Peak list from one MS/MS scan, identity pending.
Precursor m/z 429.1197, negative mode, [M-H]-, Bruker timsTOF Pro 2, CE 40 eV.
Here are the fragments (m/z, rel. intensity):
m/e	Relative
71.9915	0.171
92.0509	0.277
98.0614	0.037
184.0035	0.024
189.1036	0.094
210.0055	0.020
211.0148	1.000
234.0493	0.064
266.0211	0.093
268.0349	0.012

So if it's [M-H]-, the molecule itself is 429.1197 + 1.0073 = 430.1270 Da.
Mass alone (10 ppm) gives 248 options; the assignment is C21H20F2N4O2S, error -1.2 ppm, RDBE 13.
Consistent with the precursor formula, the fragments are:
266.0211 C11H6F2N3OS-, loss of C10H13NO
211.0148 C9H5F2N2S-, loss of C12H14N2O2
189.1036 C11H13N2O-, loss of C10H6F2N2OS
98.0614 C5H8NO-, loss of C16H11F2N3OS
92.0509 C6H6N-, loss of C15H13F2N3O2S
Structure: c1ccccc1NC(=O)C(C)(C)NCC(=O)Nc1nc(-c2ccc(F)c(F)c2)cs1 (C21H20F2N4O2S).
